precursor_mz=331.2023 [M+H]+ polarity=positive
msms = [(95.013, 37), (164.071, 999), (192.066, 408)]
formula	C19H26N2O3
fragments	192.066 C10H10NO3+; 164.071 C9H10NO2+; 95.013 C5H3O2+
smiles	O=C(NC1CC1C1CCCCC1)C1CCCN1C(=O)c1ccco1
instrument	Bruker timsTOF Pro 2
collision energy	20 eV
ccs	187.7
